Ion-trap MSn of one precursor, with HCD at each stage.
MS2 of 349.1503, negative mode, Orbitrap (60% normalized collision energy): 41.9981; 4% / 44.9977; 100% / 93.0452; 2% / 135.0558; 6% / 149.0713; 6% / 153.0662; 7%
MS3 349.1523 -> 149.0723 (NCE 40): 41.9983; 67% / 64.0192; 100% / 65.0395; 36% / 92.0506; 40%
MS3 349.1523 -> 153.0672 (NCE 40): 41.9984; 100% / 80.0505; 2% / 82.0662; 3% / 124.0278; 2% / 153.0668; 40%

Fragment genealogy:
C16H21N4O5- -(C8H12N2O4)-> C8H9N2O-
C16H21N4O5- -(C9H12N2O3)-> C7H9N2O2-
Adduct: [M+HCOO]-
Formula: C15H20N4O3
Smiles: C1CCN(C(=O)Cn2cnc3c(c2=O)CCC3)C(C(N)=O)C1
